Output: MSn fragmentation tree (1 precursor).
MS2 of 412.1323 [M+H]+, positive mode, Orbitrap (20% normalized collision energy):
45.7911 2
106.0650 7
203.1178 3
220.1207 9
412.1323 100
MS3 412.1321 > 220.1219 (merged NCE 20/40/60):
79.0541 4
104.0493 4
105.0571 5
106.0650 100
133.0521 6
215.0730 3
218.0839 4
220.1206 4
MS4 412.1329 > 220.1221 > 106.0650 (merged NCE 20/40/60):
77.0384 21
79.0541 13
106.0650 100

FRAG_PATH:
C21H22N3O4S+ -(C9H6NO2S)-> C12H16N2O2+ -(C5H8NO2)-> C7H8N+
Q: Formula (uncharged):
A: C21H21N3O4S
Q: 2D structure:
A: O=C(Cc1ccc(NS(=O)(=O)c2cccc3cccnc23)cc1)N1CCOCC1
